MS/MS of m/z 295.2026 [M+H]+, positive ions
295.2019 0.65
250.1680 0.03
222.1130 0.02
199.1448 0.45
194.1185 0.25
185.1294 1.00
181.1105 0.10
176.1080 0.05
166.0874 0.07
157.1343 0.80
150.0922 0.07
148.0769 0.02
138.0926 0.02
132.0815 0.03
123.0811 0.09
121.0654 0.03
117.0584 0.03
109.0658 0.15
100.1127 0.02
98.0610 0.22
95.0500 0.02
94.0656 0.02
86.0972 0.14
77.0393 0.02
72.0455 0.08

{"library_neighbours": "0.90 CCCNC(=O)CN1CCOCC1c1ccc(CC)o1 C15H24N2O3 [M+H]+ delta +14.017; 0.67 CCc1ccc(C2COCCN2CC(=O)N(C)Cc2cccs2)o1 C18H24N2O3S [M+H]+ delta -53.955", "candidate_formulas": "C14H31O4P (-2.3 ppm), C16H26N2O3 (+3.3 ppm), C16H26F4 (-5.9 ppm), C13H30N2O3S (-8.1 ppm), C16H29ClF2 (+9.3 ppm); 14 CHNOPSFCl formulas within 10 ppm", "formula": "C16H26N2O3", "fragments": "199.1448 C10H19N2O2+, 185.1294 C9H17N2O2+, 157.1343 C8H17N2O+", "name": "2-[3-(5-ethylfuran-2-yl)morpholin-4-yl]-N-(2-methylpropyl)acetamide", "smiles": "CCc1ccc(C2COCCN2CC(=O)NCC(C)C)o1", "instrument": "Bruker timsTOF Pro 2", "collision_energy": "20/40/60 eV combined", "ccs": "172.4"}
